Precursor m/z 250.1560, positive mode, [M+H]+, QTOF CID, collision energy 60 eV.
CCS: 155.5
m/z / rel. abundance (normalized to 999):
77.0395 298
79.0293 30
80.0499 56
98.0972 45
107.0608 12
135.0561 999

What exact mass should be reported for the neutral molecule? 249.1477
Give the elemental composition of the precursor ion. C13H20N3O2+
What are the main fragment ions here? 135.0561 C7H7N2O+, 98.0972 C6H12N+, 80.0499 C5H6N+, 79.0293 C4H3N2+, 77.0395 C6H5+
Composition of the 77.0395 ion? C6H5+
Anyone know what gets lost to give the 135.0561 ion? C6H13NO
Empirical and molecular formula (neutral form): C13H19N3O2
Ring/double-bond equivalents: 6
Substructures: amide; alcohol; piperidine; pyrazole
Which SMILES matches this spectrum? CC1CC(O)CN(C(=O)c2n[nH]c3c2CCC3)C1
State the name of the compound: 1-{1H,4H,5H,6H-cyclopenta[c]pyrazole-3-carbonyl}-5-methylpiperidin-3-ol
